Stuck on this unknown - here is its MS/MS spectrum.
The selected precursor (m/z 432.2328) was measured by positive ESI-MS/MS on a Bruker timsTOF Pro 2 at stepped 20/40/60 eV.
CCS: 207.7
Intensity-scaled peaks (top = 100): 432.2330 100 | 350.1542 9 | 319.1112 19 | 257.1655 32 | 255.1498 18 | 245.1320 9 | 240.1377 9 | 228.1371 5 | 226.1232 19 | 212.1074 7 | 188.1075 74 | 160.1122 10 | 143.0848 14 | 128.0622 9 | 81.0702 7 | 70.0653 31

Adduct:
[M+H]+
Write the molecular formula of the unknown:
C23H33N3O3S
SMILES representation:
CC(C)c1oc(C2CCCN2S(=O)(=O)N(C)C2CCCCC2)nc1-c1ccccc1
